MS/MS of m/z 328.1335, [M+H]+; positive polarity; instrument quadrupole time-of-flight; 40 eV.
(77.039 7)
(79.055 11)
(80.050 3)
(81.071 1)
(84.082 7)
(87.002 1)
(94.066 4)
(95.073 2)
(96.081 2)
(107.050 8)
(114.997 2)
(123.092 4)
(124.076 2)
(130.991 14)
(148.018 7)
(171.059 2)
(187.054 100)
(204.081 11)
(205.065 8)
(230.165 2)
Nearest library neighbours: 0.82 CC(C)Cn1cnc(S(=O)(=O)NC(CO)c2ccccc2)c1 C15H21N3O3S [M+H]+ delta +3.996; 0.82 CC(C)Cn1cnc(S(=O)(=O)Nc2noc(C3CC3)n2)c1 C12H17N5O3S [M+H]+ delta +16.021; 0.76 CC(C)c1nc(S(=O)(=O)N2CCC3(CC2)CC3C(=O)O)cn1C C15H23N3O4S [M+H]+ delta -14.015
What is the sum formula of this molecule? C14H21N3O4S
Annotated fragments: 204.081 C7H14N3O2S+, 187.054 C7H11N2O2S+, 130.991 C3H3N2O2S+, 107.050 C7H7O+, 79.055 C6H7+
What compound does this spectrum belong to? 7-{[1-(2-methylpropyl)-1H-imidazol-4-yl]sulfonyl}-7-azabicyclo[2.2.1]heptane-2-carboxylic acid
2D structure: CC(C)Cn1cnc(S(=O)(=O)N2C3CCC2C(C(=O)O)C3)c1
